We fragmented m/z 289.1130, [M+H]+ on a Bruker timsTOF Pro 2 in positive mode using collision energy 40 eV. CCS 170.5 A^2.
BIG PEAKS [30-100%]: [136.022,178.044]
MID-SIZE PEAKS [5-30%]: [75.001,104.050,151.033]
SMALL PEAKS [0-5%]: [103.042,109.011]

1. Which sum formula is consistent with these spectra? C14H16N4OS
2. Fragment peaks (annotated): 178.044 C8H8N3S+
3. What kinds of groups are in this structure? urea; benzene ring
4. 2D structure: CC(NC(=O)Nc1nc(-c2ccccc2)ns1)C1CC1
